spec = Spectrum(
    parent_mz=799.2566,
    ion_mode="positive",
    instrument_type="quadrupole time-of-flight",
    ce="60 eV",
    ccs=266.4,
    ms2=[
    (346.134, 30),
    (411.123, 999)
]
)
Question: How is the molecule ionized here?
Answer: [2M+Na]+
Question: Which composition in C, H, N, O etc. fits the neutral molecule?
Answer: C22H17FN4O2
Question: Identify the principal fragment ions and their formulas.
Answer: 411.123 C22H17FN4NaO2+
